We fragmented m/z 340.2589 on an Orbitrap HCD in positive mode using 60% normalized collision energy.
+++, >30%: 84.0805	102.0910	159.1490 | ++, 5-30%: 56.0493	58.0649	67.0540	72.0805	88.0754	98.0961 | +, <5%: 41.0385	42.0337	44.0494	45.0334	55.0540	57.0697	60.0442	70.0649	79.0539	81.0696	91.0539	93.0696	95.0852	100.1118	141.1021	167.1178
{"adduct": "[M+H]+", "formula": "C18H33N3O3", "smiles": "CC1CN(C(=O)NCC2CCOC3(CCC3)C2)CC(C)N1CCO"}
